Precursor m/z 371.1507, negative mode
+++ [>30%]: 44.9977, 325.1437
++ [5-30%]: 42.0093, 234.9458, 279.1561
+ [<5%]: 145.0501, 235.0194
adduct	[M+HCOO]-
neutral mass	326.1525
formula	C13H22N6O2S
groups	amide; urea; thioether
smiles	N1C(=O)NC2C1CSC2CCCCC(=O)NCCCN=[N+]=[N-]
name	N-(3-Azidopropyl)biotinamide
instrument	Orbitrap ID-X
collision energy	NCE 20
